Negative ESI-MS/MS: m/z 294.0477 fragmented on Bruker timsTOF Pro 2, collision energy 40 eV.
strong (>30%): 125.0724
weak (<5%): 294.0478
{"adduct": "[M-H]-", "neutral_mass": "295.0546", "candidate_formulas": "C13H14ClN3OS (+1.2 ppm), C18H11ClFN (-4.8 ppm), C9H14ClN3O6 (-7.2 ppm); 51 CHNOPSFCl formulas within 10 ppm", "formula": "C13H14ClN3OS", "smiles": "CC(C)(C)C(=O)Nc1nnc(-c2ccc(Cl)cc2)s1"}
